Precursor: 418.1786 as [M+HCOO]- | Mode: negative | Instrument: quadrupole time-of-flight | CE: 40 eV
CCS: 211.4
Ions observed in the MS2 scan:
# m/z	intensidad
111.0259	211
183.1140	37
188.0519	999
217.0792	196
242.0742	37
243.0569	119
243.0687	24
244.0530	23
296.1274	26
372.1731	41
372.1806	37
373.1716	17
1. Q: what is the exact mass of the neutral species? 373.1802
2. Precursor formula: C21H25FN3O5-
3. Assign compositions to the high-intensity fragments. 217.0792 C12H10FN2O-; 188.0519 C11H7FNO-; 111.0259 C6H4FO-
4. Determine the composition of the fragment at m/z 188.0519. C11H7FNO-
5. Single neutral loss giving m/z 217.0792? C9H15NO4
6. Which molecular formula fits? C20H24FN3O3
7. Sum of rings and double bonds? 10
8. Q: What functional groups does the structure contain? urea; benzene ring; pyridine; aryl fluoride
9. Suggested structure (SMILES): CC1(C)CC(NC(=O)NCc2ccc(Oc3ccc(F)cc3)nc2)CCO1
